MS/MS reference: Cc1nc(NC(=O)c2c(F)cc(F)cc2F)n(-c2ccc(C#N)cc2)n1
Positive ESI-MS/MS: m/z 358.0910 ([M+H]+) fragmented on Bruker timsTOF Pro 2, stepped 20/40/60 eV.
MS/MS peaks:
# MZ	norm. int. %	label
81.0134	3
131.0107	16	C6H2F3+
159.0057	100	C7H2F3O+
340.0803	5	C17H9F3N5+
358.0918	49	C17H11F3N5O+
